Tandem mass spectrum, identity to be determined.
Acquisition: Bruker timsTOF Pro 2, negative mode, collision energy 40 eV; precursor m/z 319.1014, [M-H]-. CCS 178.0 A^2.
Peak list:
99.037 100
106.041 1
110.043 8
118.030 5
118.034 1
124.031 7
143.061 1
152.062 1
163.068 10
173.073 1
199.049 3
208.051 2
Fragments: 124.031 C5H3FN3-; 118.030 C7H4NO-
Formula: C15H14F2N4O2
Rdbe: 10
Smiles: Cc1[nH]nc(C(=O)NC2CCN(c3ccccc3F)C2=O)c1F
